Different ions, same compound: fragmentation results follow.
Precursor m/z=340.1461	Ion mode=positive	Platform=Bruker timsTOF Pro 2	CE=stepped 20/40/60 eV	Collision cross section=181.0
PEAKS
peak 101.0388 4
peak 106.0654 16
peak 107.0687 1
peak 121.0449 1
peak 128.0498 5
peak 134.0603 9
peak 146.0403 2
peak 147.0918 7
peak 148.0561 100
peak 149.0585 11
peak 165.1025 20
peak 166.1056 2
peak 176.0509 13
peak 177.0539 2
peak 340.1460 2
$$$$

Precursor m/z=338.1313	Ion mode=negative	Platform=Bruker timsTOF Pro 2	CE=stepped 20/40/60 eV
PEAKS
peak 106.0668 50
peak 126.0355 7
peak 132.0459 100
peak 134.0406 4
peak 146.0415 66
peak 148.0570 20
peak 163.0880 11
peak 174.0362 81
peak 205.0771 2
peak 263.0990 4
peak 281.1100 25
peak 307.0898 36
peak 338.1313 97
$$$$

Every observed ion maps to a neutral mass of 339.1388 from 340.1461 as [M+H]+, 339.1386 from 338.1313 as [M-H]-.
Composition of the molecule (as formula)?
C19H18FN3O2
Base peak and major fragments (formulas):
from the [M-H]- precursor, 307.0898 C18H12FN2O2-, 281.1100 C17H14FN2O-, 174.0362 C10H5FNO-, 146.0415 C9H5FN-, 132.0459 C8H6NO-
Top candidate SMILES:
CNC(=O)Cc1ccccc1NC(=O)Cc1c[nH]c2cc(F)ccc12
What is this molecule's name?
2-{2-[2-(6-fluoro-1H-indol-3-yl)acetamido]phenyl}-N-methylacetamide
